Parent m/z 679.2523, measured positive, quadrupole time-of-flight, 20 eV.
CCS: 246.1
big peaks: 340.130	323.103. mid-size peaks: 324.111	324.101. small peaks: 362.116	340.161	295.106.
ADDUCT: [2M+H]+
FORMULA: C18H17N3O4
FRAGMENTS: 340.130 C18H18N3O4+
SMILES: NC(=O)c1ccc(OCC(=O)N2c3ccccc3CC2C(N)=O)cc1
